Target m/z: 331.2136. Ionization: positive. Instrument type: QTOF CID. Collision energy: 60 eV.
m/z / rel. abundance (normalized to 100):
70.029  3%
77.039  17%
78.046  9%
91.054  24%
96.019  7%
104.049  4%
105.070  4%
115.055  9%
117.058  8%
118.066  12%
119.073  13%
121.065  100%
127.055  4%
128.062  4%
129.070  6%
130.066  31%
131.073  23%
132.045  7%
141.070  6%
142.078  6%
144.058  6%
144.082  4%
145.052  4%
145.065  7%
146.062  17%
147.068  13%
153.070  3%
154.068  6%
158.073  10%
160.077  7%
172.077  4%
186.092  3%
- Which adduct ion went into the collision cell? [M+H]+
- Formula: C18H26N4O2
- What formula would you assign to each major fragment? 121.065 C8H9O+; 91.054 C7H7+; 77.039 C6H5+
- Diagnostic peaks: 121.065 = methoxybenzyl; 91.054 = benzyl/tropylium; 77.039 = phenyl
- Substructure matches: amide; methoxy; benzene ring
- Structure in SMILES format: C(=O)(NCC(C)Cc1ccc(OC)cc1)c1cn(C(C)(C)C)nn1
- What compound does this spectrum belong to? 1-tert-butyl-N-[3-(4-methoxyphenyl)-2-methylpropyl]-1H-1,2,3-triazole-4-carboxamide
